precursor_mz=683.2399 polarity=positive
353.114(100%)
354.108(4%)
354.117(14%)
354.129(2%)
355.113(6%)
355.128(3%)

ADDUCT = [2M+Na]+
NEUTRAL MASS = 330.1249
FORMULA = C14H22N2O5S
INSTRUMENT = Bruker timsTOF Pro 2
COLLISION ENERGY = 20 eV
CCS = 247.5
